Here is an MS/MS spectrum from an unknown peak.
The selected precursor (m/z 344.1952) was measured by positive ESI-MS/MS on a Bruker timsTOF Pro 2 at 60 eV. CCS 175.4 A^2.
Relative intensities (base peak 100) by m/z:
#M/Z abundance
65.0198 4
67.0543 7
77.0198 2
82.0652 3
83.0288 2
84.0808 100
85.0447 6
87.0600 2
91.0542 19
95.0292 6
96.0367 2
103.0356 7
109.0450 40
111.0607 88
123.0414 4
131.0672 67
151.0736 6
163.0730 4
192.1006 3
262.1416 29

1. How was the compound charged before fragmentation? [M+H]+
2. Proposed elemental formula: C17H24F3N3O
3. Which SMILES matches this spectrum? Cc1cnn(CC2CCCN2C(=O)C2CCCCC2C(F)(F)F)c1
